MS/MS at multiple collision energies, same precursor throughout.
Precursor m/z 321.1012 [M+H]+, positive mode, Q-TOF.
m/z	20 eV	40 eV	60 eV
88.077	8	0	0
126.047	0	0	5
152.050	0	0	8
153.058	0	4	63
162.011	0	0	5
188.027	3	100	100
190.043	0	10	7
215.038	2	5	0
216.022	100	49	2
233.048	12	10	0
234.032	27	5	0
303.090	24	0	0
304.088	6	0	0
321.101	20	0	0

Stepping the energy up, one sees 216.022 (C12H7ClNO+) lose its lead to 188.027 (C11H7ClN+).
1. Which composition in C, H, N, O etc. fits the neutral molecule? C16H17ClN2O3
2. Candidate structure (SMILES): CC(CO)(CO)NC(=O)c1cc(-c2ccccn2)ccc1Cl
3. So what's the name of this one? 2-chloro-N-(1,3-dihydroxy-2-methylpropan-2-yl)-5-(pyridin-2-yl)benzamide
